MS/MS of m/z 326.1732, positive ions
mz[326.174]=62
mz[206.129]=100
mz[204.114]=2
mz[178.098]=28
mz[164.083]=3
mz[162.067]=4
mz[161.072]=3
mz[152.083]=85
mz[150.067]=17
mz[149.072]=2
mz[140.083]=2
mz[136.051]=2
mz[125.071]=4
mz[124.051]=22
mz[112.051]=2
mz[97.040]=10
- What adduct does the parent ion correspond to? [M+H]+
- Monoisotopic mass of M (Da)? 325.1651
- Which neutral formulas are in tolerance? C16H19N7O (+2.5 ppm), C12H24FN3O6 (+3.1 ppm), C11H19F4N7 (+6.5 ppm), C13H25F2N3O2S (+7.3 ppm), C18H28ClNS (+8.7 ppm); 33 CHNOPSFCl formulas within 10 ppm
- Candidate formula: C16H19N7O
- Resolved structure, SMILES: CCn1ccnc(N2CCC(Nc3cnc(C#N)cn3)CC2)c1=O
- MS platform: Bruker timsTOF Pro 2
- Energy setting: stepped 20/40/60 eV
- CCS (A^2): 185.1
